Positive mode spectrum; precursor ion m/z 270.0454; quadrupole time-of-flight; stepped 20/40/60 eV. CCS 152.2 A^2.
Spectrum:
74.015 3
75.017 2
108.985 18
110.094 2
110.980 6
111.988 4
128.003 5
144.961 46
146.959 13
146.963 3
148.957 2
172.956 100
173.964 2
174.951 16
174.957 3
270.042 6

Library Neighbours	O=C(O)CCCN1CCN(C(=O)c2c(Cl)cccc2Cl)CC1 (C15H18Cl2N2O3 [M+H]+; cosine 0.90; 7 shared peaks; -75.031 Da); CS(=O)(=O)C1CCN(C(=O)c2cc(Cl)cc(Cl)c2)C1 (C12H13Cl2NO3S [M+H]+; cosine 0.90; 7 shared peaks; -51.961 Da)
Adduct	[M+H-NH3]+
Neutral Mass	286.0640
Candidate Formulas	C13H16Cl2N2O (+2.5 ppm), C14H13F3OS (+2.6 ppm), C11H15ClN4OS (-2.9 ppm), C9H8F2N6O3 (+7.3 ppm), C11H14N2O5S (+8.1 ppm); 51 CHNOPSFCl formulas within 10 ppm
Formula	C13H16Cl2N2O
Fragments	172.956 C7H3Cl2O+; 144.961 C6H3Cl2+; 108.985 C6H2Cl+
Smiles	NCC1CCN(C(=O)c2cccc(Cl)c2Cl)CC1
